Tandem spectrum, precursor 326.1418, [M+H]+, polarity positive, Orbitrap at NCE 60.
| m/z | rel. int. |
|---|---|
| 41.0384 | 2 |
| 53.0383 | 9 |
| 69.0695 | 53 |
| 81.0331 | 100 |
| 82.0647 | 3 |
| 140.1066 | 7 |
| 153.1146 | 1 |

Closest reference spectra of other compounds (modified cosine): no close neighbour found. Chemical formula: C16H23NO4S. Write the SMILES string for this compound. C1CCC(C(=O)N2CCC(S(=O)(=O)Cc3ccco3)CC2)C1.
